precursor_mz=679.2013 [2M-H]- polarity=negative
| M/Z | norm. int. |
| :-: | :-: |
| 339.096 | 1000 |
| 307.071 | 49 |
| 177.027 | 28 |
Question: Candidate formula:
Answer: C16H15F3N2O3
Question: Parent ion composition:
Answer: C32H29F6N4O6-
Question: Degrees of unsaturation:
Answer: 9
Question: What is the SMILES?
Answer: COC(Cc1ccccc1)C(=O)Nc1cc(C(F)(F)F)c[nH]c1=O
Question: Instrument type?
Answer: Bruker timsTOF Pro 2
Question: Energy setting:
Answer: 40 eV
Question: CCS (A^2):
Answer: 257.9
